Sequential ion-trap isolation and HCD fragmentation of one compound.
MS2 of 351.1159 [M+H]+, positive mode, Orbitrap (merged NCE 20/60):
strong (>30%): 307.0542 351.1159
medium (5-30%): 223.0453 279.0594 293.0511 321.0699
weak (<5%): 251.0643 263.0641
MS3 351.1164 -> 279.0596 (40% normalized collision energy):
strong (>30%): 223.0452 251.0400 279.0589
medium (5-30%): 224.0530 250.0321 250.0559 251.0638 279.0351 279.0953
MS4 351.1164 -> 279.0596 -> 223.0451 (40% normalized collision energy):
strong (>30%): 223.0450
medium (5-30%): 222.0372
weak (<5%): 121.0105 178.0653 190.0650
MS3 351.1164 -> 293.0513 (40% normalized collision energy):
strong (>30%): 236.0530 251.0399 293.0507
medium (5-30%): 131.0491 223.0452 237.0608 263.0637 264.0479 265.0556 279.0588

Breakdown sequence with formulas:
C20H19N2O2S+ -(C4H8O)-> C16H11N2OS+
Formula	C20H18N2O2S
Np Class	Shikimates and Phenylpropanoids; Coumarins
Smiles	CCN(CC)c1ccc2cc(-c3nc4ccccc4s3)c(=O)oc2c1
Name	Coumarin 6
